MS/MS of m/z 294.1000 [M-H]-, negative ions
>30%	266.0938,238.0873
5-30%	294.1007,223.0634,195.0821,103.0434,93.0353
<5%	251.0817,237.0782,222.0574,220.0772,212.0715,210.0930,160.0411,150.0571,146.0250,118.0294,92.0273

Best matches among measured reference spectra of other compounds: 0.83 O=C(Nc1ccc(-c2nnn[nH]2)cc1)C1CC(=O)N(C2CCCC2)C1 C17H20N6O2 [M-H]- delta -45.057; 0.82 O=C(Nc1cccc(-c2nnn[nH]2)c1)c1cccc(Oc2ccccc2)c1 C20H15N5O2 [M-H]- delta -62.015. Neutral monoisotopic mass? 295.1069. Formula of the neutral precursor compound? C15H13N5O2. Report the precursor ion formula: C15H12N5O2-. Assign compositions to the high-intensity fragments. 103.0434 C7H5N-; 93.0353 C6H5O-. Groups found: amide, methoxy, benzene ring. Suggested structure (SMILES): COc1cccc(C(=O)Nc2ccc(-c3nnn[nH]3)cc2)c1. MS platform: Bruker timsTOF Pro 2. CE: 20 eV. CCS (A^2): 172.9.
